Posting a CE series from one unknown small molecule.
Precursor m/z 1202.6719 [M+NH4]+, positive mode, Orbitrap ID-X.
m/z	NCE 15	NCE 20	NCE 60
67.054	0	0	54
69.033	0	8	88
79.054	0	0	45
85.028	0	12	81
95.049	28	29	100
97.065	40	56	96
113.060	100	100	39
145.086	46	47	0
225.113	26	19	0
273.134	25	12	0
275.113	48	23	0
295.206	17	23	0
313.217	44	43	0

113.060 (C6H9O2+) dominates at low energy and 95.049 (C6H7O+) at high energy.
- Product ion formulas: 313.217 C21H29O2+, 275.113 C12H19O7+, 273.134 C13H21O6+, 113.060 C6H9O2+, 97.065 C6H9O+, 95.049 C6H7O+, 85.028 C4H5O2+, 79.054 C6H7+
- Candidate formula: C60H96O23
- Natural-product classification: Terpenoids; Steroids; Pregnane steroids
- What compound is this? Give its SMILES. CC=C(C)C(=O)OC1CC2C(CC=C3CC(OC4CC(OC)C(OC5CC(OC)C(OC6OC(C)C(OC7CC(OC)C(OC8OC(CO)C(O)C(O)C8O)C(C)O7)C(OC)C6O)C(C)O5)C(C)O4)CCC32C)C2(O)CCC(C(C)=O)C12C
- What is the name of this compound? Hoodigoside G
